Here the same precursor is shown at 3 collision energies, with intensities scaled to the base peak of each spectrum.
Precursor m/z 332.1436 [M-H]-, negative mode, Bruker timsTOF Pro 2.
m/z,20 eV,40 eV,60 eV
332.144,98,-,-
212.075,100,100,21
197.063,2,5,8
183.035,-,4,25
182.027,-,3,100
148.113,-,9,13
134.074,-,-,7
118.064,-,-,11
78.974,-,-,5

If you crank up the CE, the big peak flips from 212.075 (C10H14NO2S-) to 182.027 (C8H8NO2S-).
{"fragments": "212.075 C10H14NO2S-, 183.035 C8H9NO2S-, 182.027 C8H8NO2S-", "formula": "C17H23N3O2S", "smiles": "CCC(C)c1ccc(S(=O)(=O)NC(C)c2nccnc2C)cc1"}
